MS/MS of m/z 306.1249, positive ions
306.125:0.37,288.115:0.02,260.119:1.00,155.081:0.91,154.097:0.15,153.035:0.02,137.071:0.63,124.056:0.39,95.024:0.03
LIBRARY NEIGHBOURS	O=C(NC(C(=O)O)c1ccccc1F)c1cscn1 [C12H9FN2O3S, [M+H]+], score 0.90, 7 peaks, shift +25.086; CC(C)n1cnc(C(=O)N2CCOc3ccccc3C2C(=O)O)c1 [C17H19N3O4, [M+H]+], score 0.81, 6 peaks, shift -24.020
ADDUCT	[M+H]+
CANDIDATE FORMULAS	C15H16FN3O3 (+0.2 ppm), C16H20NO3P (-1.5 ppm), C11H20F4NO2P (+2.8 ppm); 19 CHNOPSFCl formulas within 5 ppm
FORMULA	C15H16FN3O3
PRECURSOR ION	C15H17FN3O3+
RDBE	9
SMILES	CC(C)n1ccc(C(=O)NC(C(=O)O)c2ccccc2F)n1
INSTRUMENT	Orbitrap ID-X
COLLISION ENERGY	NCE 15
